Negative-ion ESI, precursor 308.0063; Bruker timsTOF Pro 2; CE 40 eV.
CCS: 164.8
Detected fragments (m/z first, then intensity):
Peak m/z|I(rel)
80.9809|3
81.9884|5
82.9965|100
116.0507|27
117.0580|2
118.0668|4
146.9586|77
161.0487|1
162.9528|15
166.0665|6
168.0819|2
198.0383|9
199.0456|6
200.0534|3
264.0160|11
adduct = [M-H]-
neutral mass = 309.0129
formula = C13H11NO4S2
rdbe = 9
smiles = O=C(O)c1cccc2c1N(S(=O)(=O)c1ccsc1)CC2
